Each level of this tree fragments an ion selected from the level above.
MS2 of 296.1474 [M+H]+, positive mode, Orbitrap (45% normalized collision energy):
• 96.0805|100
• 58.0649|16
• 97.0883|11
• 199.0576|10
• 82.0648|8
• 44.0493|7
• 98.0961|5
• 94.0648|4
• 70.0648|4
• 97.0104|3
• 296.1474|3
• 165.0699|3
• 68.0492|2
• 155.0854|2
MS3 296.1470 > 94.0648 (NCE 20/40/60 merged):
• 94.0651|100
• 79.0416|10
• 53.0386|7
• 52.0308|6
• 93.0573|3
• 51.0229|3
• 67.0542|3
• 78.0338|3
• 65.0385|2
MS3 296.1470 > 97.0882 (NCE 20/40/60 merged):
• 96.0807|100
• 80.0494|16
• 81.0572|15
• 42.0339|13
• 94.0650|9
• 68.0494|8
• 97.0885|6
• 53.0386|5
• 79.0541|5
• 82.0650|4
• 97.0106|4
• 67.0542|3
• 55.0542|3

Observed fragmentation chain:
C19H22NS+ -(C13H14S)-> C6H8N+
C19H22NS+ -(C13H11S)-> C6H11N+
{"formula": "C19H21NS", "name": "Pizotifen", "smiles": "CN1CCC(=C2c3ccccc3CCc3sccc32)CC1"}
